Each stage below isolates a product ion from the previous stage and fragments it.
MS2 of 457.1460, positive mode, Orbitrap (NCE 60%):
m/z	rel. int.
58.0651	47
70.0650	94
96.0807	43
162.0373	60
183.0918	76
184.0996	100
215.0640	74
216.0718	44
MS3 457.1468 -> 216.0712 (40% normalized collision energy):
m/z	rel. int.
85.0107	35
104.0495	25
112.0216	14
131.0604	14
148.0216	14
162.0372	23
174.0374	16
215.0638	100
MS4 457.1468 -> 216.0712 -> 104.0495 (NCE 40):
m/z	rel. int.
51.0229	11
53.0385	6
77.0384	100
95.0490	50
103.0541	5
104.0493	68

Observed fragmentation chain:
C23H26ClN4O2S+ -(C11H14ClN2O2)-> C12H12N2S+ -(C5H6NS)-> C7H6N+
1. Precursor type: [M+H]+
2. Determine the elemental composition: C23H25ClN4O2S
3. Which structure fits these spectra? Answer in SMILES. COc1ccc(NC(=O)CSC2=NC3(CCN(C)CC3)N=C2c2ccccc2)cc1Cl
